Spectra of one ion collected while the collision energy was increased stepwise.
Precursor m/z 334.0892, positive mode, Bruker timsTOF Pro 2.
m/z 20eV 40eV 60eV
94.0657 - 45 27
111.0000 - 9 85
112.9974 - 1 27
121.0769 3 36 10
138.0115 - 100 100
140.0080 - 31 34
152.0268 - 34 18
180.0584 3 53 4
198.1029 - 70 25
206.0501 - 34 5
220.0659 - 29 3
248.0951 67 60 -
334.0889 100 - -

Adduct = [M+H]+
Formula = C15H16ClN5S
Smiles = CC(C)c1c(NCc2nncs2)cnn1-c1ccccc1Cl
